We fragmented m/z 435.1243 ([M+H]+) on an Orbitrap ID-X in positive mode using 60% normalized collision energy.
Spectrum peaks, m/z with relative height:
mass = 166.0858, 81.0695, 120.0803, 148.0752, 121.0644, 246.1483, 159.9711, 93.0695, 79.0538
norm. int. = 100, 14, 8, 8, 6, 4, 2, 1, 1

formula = C22H24Cl2N2O3
smiles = N(C(=O)C1CCC(N2C(=O)C3C4CCC(C4)C3C2=O)CC1)c1ccc(Cl)c(Cl)c1
